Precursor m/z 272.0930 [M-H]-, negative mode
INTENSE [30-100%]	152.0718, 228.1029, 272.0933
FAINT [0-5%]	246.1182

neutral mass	273.1001
formula	C15H15NO4
neutral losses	CO2 (carbon dioxide) to 228.1029
smiles	O=C(O)c1ccc(N2C(=O)C3CCCCC3C2=O)cc1
instrument	Bruker timsTOF Pro 2
collision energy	stepped 20/40/60 eV
ccs	174.2
